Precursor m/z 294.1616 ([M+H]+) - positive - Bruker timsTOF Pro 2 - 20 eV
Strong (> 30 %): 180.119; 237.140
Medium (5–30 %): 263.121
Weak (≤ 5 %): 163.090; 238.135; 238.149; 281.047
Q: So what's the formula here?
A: C15H20FN3O2
Q: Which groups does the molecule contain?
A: amide, urea, benzene ring, pyrrolidine, aryl fluoride
Q: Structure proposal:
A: N(C)C(=O)NCC(=O)N1CCCC1Cc1cccc(F)c1
Q: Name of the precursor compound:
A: 1-(2-{2-[(3-fluorophenyl)methyl]pyrrolidin-1-yl}-2-oxoethyl)-3-methylurea
